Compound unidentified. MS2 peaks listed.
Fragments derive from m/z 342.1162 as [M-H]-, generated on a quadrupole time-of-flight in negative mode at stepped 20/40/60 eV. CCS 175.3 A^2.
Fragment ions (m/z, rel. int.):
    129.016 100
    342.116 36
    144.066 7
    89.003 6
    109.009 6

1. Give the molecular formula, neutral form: C16H19F2NO5
2. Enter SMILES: O=C(CCCOc1ccc(F)cc1F)N1CCOC(CC(=O)O)C1
